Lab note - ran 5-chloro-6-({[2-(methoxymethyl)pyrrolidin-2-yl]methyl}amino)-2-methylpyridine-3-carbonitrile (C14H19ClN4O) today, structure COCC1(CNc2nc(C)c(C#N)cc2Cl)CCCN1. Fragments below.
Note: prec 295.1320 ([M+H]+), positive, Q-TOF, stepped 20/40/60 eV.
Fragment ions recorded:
TALL (30-100%): m/z 96.081 [C6H10N+], 295.132 [C14H20ClN4O+]
MEDIUM (5-30%): m/z 80.050 [C5H6N+], 81.058 [C5H7N+], 98.097 [C6H12N+], 128.107 [C7H14NO+], 180.033 [C8H7ClN3+], 263.106 [C13H16ClN4+]
SHORT (0-5%): m/z 77.039 [C6H5+], 79.055 [C6H7+], 123.995 [C6H3ClN+], 168.033 [C7H7ClN3+]
